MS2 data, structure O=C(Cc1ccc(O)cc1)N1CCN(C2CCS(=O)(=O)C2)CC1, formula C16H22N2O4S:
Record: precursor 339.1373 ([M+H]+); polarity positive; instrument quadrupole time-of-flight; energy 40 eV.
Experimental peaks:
dominant [over 30%]	107.050 205.101
intermediate [5 to 30%]	87.092 125.108
minor [up to 5%]	77.038 162.059 207.097
